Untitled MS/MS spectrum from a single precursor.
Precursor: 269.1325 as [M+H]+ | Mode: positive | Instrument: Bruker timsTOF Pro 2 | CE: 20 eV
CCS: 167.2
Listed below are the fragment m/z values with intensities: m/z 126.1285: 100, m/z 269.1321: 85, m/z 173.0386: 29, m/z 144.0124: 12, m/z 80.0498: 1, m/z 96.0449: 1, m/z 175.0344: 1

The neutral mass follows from [M+H]+ as 269.1325 - 1.0073 = 268.1252 Da.
Of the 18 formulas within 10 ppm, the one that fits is C13H20N2O2S (+2.5 ppm, RDBE 5).
Working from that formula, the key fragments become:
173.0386 C6H9N2O2S+, loss of C7H12
144.0124 C5H6NO2S+, loss of C8H15N
126.1285 C8H16N+, loss of C5H5NO2S
Q: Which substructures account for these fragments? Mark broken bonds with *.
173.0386 *N(C)S(=O)(=O)c1cccnc1
144.0124 *S(=O)(=O)c1cccnc1
126.1285 *N(C)C1CCC(C)CC1
These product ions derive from CC1CCC(N(C)S(=O)(=O)c2cccnc2)CC1, molecular formula C13H20N2O2S.
